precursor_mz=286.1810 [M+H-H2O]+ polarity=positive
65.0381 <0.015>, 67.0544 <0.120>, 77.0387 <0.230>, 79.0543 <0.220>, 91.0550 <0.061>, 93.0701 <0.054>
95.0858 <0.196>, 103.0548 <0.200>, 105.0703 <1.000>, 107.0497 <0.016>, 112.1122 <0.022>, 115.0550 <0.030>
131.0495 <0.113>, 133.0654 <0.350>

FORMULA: C18H25NO3
PRECURSOR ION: C18H24NO2+
FRAGMENTS: 133.0654 C9H9O+; 131.0495 C9H7O+; 105.0703 C8H9+; 103.0548 C8H7+; 95.0858 C7H11+; 79.0543 C6H7+; 77.0387 C6H5+; 67.0544 C5H7+
GROUPS: amide; alcohol; benzene ring
SMILES: O=C(CC1CCOc2ccccc21)NCC1(O)CCCCC1
INSTRUMENT: Bruker timsTOF Pro 2
COLLISION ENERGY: 60 eV
CCS: 166.5
